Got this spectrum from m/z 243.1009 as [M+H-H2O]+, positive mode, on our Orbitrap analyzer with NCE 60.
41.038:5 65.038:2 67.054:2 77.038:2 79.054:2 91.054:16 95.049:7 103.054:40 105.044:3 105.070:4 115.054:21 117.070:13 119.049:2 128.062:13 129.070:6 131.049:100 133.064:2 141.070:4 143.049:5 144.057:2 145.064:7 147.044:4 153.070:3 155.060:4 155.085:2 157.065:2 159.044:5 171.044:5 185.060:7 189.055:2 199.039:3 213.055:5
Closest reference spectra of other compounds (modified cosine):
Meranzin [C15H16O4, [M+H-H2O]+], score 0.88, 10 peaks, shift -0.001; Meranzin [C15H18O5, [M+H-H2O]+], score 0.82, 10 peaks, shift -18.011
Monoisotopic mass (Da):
260.1049
Deduce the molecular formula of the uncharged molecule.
C15H16O4
Label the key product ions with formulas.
131.049 C9H7O+, 115.054 C9H7+, 103.054 C8H7+
Marker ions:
91.054 = benzyl/tropylium
What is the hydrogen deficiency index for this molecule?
8
Predicted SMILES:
COc1ccc2ccc(=O)oc2c1CC=C(C)CO
Record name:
Micromarin F
Reported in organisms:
Micromelum minutum
